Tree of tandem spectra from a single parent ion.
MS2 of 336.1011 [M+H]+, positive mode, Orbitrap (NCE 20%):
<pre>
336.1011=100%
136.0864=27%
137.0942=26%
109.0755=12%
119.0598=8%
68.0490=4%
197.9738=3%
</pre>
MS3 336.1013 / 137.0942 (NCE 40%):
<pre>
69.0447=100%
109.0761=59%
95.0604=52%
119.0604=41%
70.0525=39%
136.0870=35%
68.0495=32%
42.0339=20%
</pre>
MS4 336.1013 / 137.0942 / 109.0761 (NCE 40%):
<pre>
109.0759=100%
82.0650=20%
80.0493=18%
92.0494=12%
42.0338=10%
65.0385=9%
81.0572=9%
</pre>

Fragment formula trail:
C15H18N3O4S+, minus C8H7O4S gives C7H11N3+, minus CH2N gives C6H9N2+
1. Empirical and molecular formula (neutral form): C15H17N3O4S
2. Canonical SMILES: Cn1cc(NS(=O)(=O)c2ccc(CC(=O)O)cc2)c(C2CC2)n1
